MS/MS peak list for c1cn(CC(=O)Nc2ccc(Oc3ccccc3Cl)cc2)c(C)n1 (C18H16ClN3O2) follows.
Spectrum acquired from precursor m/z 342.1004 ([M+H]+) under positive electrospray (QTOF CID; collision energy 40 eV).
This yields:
83.0611   100, 95.0612   11, 96.0687   7, 99.0004   3, 104.0503   23, 105.0579   37, 123.0559   13, 132.0451   12, 133.0527   70, 218.0371   8, 232.0532   16, 342.1014   22
Collision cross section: 187.9
